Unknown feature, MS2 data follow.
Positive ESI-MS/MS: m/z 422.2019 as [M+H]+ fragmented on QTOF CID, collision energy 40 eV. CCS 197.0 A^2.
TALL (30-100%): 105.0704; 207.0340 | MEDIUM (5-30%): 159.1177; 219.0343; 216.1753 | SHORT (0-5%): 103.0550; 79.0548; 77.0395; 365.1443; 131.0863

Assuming [M+H]+, what neutral mass results? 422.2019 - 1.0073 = 421.1946 Da.
formula_candidates=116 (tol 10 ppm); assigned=C23H27N5OS; error=+2.4 ppm; rdbe=13
MS2 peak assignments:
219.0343 C9H7N4OS+, loss of C14H21N
216.1753 C15H22N+, loss of C8H6N4OS
207.0340 C8H7N4OS+, loss of C15H21N
159.1177 C12H15+, loss of C11H13N5OS
105.0704 C8H9+, loss of C15H19N5OS
Interpreted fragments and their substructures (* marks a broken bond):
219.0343 *Cc1nnc2n(C)c(=O)c3sccc3n12
216.1753 *CN(CC)C(Cc1ccc(C)cc1)C1CC1
207.0340 *c1nnc2n(C)c(=O)c3sccc3n12
159.1177 *C(Cc1ccc(C)cc1)C1CC1
Annotation: CCN(Cc1nnc2n(C)c(=O)c3sccc3n12)C(Cc1ccc(C)cc1)C1CC1, C23H27N5OS
